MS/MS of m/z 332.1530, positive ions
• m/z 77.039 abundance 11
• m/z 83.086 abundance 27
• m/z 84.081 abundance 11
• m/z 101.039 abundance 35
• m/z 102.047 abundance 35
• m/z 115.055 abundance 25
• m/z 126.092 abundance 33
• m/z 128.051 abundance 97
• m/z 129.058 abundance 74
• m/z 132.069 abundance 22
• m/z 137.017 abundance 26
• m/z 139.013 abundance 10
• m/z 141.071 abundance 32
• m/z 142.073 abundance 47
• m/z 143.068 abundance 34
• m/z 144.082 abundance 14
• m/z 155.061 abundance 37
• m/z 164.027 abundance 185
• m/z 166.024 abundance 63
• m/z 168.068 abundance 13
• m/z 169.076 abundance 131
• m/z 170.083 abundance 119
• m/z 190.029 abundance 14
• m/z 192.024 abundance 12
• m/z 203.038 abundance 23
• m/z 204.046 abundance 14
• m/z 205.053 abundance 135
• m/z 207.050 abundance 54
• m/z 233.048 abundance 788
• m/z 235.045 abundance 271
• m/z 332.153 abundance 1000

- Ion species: [M+H]+
- Give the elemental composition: C18H22ClN3O
- Top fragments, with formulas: 233.048 C12H10ClN2O+, 205.053 C11H10ClN2+, 170.083 C11H10N2+, 169.076 C11H9N2+, 128.051 C9H6N+
- Propose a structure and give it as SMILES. Cc1nn(-c2ccc(C(=O)N3CCC(C)CC3)cc2)c(C)c1Cl
- Which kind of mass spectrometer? Bruker timsTOF Pro 2
- Energy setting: 20/40/60 eV combined
- Collision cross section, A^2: 187.4
